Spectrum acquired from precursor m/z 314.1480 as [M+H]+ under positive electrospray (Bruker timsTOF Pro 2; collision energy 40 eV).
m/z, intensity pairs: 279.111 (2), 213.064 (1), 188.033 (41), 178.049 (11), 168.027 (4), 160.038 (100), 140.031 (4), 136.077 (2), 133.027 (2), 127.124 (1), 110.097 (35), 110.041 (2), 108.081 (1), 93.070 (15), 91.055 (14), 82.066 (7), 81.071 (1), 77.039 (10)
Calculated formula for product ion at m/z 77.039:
C6H5+
Top-ranked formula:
C15H18F3N3O
Q: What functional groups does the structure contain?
amide; primary amine; pyridine; trifluoromethyl
Tentative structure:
NC1CC(NC(=O)Cc2cccc(C(F)(F)F)n2)C12CCC2
